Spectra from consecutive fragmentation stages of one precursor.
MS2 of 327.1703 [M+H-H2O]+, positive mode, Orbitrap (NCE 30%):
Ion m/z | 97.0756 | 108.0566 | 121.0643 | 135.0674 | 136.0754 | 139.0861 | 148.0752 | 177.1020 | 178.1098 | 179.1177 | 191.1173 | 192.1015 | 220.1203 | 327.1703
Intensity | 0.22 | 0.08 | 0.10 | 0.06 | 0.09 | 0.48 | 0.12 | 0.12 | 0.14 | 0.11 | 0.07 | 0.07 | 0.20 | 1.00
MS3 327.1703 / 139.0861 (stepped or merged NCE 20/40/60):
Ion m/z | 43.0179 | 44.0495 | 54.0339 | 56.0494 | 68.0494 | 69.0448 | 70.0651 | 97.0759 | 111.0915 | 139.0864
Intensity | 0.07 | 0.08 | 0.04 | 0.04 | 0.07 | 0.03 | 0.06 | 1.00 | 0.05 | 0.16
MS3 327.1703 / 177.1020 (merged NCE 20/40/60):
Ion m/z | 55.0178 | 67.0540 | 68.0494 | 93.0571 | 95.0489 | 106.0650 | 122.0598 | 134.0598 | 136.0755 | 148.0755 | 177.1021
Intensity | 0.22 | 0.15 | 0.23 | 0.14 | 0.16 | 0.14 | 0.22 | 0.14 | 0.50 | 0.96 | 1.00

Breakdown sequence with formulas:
C19H23N2O3+, minus C12H12O2 gives C7H11N2O+
C19H23N2O3+, minus C9H10O2 gives C10H13N2O+
Formula: C19H24N2O4
Smiles: Cc1ccccc1OCC(=O)N1CCN(CC(O)c2ccco2)CC1
